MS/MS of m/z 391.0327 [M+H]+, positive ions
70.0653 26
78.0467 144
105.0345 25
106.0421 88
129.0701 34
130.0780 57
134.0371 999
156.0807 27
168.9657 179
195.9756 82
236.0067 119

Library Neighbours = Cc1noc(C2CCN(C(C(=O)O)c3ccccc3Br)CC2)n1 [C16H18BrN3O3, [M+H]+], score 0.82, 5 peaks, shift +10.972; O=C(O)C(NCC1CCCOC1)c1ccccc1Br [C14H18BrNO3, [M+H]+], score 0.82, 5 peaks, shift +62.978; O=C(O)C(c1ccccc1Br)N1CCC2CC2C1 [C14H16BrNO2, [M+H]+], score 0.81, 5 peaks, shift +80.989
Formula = C14H19BrN2O4S
Diagnostic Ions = 70.0653 = pyrrolinium (proline/pyrrolidine immonium)
Smiles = CCNS(=O)(=O)C1CCN(C(C(=O)O)c2ccccc2Br)C1
Name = 2-(2-bromophenyl)-2-[3-(ethylsulfamoyl)pyrrolidin-1-yl]acetic acid
Instrument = Bruker timsTOF Pro 2
Collision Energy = 60 eV
Ccs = 173.7
